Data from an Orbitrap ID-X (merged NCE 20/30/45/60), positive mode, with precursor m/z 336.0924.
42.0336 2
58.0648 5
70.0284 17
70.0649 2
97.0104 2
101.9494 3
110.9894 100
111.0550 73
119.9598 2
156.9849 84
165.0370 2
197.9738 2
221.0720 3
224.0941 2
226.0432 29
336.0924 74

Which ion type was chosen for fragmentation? [M+H]+
exact_mass_neutral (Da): 335.0859
Identify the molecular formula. C16H18ClN3OS
Peak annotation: 110.9894 C5H3OS+, 58.0648 C3H8N+
Detected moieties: amide, tertiary amine, aniline nitrogen, benzene ring, piperazine, thiophene, aryl chloride
Suggested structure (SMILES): CN1CCN(c2c(Cl)cccc2NC(=O)c2cccs2)CC1
